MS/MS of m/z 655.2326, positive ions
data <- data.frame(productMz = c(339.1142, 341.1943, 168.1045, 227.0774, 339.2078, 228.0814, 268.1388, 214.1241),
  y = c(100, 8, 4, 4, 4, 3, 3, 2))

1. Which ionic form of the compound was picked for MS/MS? [2M+Na]+
2. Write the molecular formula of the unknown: C17H17FN2O3
3. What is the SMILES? CCNC(=O)c1cccc(NC(=O)COc2ccccc2F)c1
4. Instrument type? Bruker timsTOF Pro 2
5. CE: 20/40/60 eV combined
6. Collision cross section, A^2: 255.2
